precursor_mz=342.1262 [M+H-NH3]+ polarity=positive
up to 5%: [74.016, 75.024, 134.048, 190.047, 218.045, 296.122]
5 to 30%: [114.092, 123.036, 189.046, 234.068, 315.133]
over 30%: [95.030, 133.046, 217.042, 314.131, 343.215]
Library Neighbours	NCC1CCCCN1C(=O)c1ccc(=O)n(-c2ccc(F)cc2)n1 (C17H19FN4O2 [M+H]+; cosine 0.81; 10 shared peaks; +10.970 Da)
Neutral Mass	358.1441
Candidate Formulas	C10H21ClF2N8O2 (+3.0 ppm), C19H28Cl2O2 (-3.2 ppm), C18H19FN4O3 (+3.8 ppm); 77 CHNOPSFCl formulas within 10 ppm
Formula	C18H19FN4O3
Neutral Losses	CO (carbon monoxide) to 314.131
Rdbe	11
Smiles	NC(=O)C1(NC(=O)c2ccc(=O)n(-c3ccc(F)cc3)n2)CCCCC1
Instrument	Bruker timsTOF Pro 2
Collision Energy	stepped 20/40/60 eV
Ccs	184.2
